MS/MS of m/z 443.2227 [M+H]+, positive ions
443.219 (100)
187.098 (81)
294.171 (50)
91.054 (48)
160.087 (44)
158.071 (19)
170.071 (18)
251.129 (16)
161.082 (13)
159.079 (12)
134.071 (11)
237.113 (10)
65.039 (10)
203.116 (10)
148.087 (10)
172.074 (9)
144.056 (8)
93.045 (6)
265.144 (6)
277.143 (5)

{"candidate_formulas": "C23H36Cl2N2O2 (+0.1 ppm), C22H30N6O2S (+0.7 ppm), C27H27FN4O (-3.3 ppm), C24H31ClN4O2 (+4.2 ppm); 67 CHNOPSFCl formulas within 5 ppm", "formula": "C27H27FN4O", "groups": "amide; benzene ring; pyridine; indole; piperazine; aryl fluoride", "smiles": "O=C(CCc1cn(Cc2ccccc2F)c2ccccc12)N1CCN(c2ccccn2)CC1", "name": "3-{1-[(2-FLUOROPHENYL)METHYL]-1H-INDOL-3-YL}-1-[4-(PYRIDIN-2-YL)PIPERAZIN-1-YL]PROPAN-1-ONE", "instrument": "Orbitrap ID-X, MSn scans merged into one pseudo-MS2", "collision_energy": "merged NCE 20/40/45/60"}
